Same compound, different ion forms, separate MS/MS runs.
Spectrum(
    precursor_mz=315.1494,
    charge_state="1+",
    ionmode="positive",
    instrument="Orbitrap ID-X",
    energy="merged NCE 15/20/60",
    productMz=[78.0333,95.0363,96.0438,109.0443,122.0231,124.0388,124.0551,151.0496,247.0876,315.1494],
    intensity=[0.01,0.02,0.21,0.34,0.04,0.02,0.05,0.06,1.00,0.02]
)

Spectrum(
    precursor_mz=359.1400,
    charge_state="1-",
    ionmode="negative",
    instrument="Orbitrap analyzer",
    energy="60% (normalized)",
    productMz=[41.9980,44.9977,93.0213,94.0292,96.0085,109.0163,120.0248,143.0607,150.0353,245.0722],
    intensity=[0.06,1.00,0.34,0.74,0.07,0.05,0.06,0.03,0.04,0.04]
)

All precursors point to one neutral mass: 314.1421 from 315.1494 as [M+H]+; 314.1418 from 359.1400 as [M+HCOO]-.
{"formula": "C18H19FN2O2", "fragments": "from the [M+HCOO]- precursor, 94.0292 C5H4NO-, 93.0213 C5H3NO-, 41.9980 CNO-", "smiles": "O=C(NCc1ccc(F)cc1)c1ccnc(OC2CCCC2)c1"}
